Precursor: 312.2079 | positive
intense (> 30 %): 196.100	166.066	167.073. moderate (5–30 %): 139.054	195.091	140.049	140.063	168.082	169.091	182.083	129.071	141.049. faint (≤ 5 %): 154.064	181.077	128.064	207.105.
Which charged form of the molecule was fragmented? [M+H]+
Formula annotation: C19H25N3O
Q: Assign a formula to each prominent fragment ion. 196.100 C13H12N2+, 195.091 C13H11N2+, 167.073 C12H9N+, 166.066 C12H8N+, 139.054 C11H7+
Structural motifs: tertiary amine; benzene ring; pyridine
Give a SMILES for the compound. CN(C)Cc1cccc(-c2ccc(NCC3CCCO3)nc2)c1
MS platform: Bruker timsTOF Pro 2
Energy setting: 60 eV
CCS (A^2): 256.3
